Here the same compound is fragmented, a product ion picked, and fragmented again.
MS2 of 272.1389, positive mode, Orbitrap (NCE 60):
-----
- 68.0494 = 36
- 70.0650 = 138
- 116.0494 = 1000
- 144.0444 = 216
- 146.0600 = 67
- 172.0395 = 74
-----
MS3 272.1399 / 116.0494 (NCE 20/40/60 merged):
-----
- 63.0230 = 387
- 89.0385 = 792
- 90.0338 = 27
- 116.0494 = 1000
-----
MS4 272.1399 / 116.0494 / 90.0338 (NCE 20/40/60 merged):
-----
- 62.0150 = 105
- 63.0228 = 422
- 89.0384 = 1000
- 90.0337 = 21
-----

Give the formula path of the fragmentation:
C15H18N3O2+, minus C7H12N2O2 gives C8H6N+, minus C2H2 gives C6H4N+
{"adduct": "[M+H]+", "formula": "C15H17N3O2", "smiles": "CN(C(=O)c1cc(=O)[nH]c2ccccc12)C1CCNC1"}
